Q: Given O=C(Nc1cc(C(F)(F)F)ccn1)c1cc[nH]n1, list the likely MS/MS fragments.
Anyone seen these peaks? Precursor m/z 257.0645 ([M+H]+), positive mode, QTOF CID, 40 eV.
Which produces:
**> 30 %** 95.0245 [C4H3N2O+] 146.0222 [C6H3F3N+]
**5–30 %** 126.0160 163.0488 [C6H6F3N2+] 239.0544 [C10H6F3N4+]
**≤ 5 %** 164.0327
Collision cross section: 148.0
